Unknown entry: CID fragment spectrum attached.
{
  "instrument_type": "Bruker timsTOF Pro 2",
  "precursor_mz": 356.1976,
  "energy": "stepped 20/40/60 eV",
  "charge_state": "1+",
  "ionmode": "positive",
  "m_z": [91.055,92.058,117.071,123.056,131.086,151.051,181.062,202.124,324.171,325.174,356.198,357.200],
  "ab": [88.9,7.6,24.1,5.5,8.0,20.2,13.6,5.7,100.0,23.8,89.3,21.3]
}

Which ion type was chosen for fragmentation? [M+H]+. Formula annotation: C20H25N3O3. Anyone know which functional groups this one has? amide; methoxy; benzene ring; piperidine. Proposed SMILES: COCCn1nc(C(=O)N2CCC(Cc3ccccc3)CC2)ccc1=O.
